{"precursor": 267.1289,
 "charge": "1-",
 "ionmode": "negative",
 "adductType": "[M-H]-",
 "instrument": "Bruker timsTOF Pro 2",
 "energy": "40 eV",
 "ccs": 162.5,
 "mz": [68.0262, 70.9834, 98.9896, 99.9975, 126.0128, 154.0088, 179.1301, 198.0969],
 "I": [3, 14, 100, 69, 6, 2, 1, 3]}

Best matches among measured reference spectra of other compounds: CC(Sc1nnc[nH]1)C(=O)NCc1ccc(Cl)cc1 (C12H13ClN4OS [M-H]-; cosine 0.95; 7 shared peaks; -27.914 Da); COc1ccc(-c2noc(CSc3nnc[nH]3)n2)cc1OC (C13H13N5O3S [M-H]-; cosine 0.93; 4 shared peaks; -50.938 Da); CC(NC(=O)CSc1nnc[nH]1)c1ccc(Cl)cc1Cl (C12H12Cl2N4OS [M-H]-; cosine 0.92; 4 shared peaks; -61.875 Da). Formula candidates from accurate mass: C12H20N4OS (+1.5 ppm), C9H21FN4O2S (-2.8 ppm), C7H15F3N8 (-3.7 ppm), C14H18F2N2O (-9.5 ppm); 17 CHNOPSFCl formulas within 10 ppm. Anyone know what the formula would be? C12H20N4OS. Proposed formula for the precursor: C12H19N4OS-. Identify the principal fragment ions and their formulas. 126.0128 C4H4N3S-; 99.9975 C2H2N3S-; 98.9896 C4H3OS-. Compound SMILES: C1(NC(=O)C(C)Sc2nnc[nH]2)CCCCCC1.
